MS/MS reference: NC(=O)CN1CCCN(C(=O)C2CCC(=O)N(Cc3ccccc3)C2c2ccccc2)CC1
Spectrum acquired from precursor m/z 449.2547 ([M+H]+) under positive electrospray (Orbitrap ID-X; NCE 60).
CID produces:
ions = [(70.0648, 6, "C4H8N+"), (83.0600, 4, "C4H7N2+"), (85.0756, 5, "C4H9N2+"), (91.0538, 100, "C7H7+"), (99.0550, 3, "C4H7N2O+"), (111.0914, 4, "C6H11N2+"), (113.0706, 10, "C5H9N2O+"), (113.1069, 7, "C6H13N2+"), (127.0498, 9, "C5H7N2O2+"), (139.0861, 4, "C7H11N2O+"), (156.0763, 12, "C6H10N3O2+"), (196.1118, 4, "C14H14N+")]
